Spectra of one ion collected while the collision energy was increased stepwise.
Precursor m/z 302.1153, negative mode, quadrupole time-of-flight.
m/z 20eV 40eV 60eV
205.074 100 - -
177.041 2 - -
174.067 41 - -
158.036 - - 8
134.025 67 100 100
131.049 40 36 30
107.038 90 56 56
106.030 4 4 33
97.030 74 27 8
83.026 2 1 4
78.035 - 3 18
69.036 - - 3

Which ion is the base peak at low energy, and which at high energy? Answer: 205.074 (C11H11NO3-) and 134.025 (C7H4NO2-), respectively.
ADDUCT	[M-H]-
FRAGMENTS	205.074 C11H11NO3-; 174.067 C9H8N3O-; 134.025 C7H4NO2-; 107.038 C6H5NO-; 106.030 C6H4NO-; 97.030 C5H5O2-; 78.035 C5H4N-
FORMULA	C15H17N3O4
SMILES	Cc1nc(COc2ccc(NC(=O)C3(O)CCC3)cc2)no1
NAME	1-hydroxy-N-{4-[(5-methyl-1,2,4-oxadiazol-3-yl)methoxy]phenyl}cyclobutane-1-carboxamide
